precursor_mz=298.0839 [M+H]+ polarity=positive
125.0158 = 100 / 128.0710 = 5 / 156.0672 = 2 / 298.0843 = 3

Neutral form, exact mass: 297.0768
Molecular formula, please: C14H16ClNO4
Identify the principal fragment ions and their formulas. 128.0710 C6H10NO2+, 125.0158 C7H6Cl+
Any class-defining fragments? 125.0158 = chlorobenzyl
List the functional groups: carboxylic acid, amide, benzene ring, pyrrolidine, aryl chloride
What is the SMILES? O=C(O)C1CCCN1C(=O)COCc1ccccc1Cl
Compound: (2R)-1-{2-[(2-chlorophenyl)methoxy]acetyl}pyrrolidine-2-carboxylic acid
Which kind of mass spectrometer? Bruker timsTOF Pro 2
Energy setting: 20 eV
CCS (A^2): 163.4
